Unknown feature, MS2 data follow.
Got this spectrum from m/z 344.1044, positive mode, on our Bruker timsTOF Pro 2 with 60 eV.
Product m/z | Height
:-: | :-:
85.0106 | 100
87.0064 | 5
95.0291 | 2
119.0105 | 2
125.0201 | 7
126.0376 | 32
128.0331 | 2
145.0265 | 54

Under [M+H]+, neutral M equals 344.1044 - 1.0073 = 343.0971 Da.
Formula: C15H16F3N3OS, +1.5 ppm, RDBE 8 (one of 82 candidates at 10 ppm).
How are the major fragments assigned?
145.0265 C7H4F3+, loss of C8H13N3OS
126.0376 C6H8NS+, loss of C9H9F3N2O
125.0201 C7H3F2+, loss of C8H14FN3OS
Product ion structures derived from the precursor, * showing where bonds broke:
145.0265 *Cc1cc(F)c(F)c(F)c1
126.0376 *Cc1nc(C)sc1C
Best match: 3-[(2,5-dimethyl-1,3-thiazol-4-yl)methyl]-1-methyl-1-[(3,4,5-trifluorophenyl)methyl]urea (C15H16F3N3OS), SMILES Cc1nc(CNC(=O)N(C)Cc2cc(F)c(F)c(F)c2)c(C)s1
